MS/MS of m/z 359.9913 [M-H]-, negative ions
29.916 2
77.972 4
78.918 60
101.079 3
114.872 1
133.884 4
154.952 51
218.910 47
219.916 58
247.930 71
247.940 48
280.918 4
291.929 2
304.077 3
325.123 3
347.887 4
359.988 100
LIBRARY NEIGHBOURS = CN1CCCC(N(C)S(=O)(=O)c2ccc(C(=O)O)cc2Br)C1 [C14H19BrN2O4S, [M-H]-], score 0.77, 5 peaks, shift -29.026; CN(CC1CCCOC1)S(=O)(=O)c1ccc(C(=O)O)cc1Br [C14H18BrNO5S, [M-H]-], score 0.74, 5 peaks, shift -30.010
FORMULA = C13H16BrNO4S
PRECURSOR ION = C13H15BrNO4S-
FRAGMENTS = 247.940 C7H7BrNO2S-, 218.910 C6H4BrO2S-, 78.918 Br-
SMILES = CC(C1CC1)N(C)S(=O)(=O)c1ccc(C(=O)O)cc1Br
INSTRUMENT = Bruker timsTOF Pro 2
COLLISION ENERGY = 20 eV
CCS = 244.0
